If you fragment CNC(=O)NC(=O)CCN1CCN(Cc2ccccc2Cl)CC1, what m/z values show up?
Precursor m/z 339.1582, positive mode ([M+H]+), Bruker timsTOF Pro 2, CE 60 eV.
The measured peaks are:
over 30%	125.016 [C7H6Cl+]
5 to 30%	99.056 [C4H7N2O+]	99.000	89.039 [C7H5+]
up to 5%	97.077 [C5H9N2+]	84.068 [C4H8N2+]
Collision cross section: 184.1
